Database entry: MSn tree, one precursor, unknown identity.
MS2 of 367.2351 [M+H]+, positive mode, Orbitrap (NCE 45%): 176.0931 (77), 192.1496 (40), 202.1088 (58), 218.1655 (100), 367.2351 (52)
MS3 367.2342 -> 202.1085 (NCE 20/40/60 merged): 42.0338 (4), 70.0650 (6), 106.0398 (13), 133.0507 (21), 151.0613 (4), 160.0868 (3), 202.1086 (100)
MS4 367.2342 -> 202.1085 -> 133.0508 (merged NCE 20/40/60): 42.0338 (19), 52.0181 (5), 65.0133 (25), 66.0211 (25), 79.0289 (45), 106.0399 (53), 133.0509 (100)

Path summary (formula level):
C19H27N8+ -(C9H15N3)-> C10H12N5+ -(C4H7N)-> C6H5N4+
1. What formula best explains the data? C19H26N8
2. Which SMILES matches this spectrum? Cc1nc(N2CCN(c3ncnc4ncn(C)c34)CC2)cc(C(C)(C)C)n1
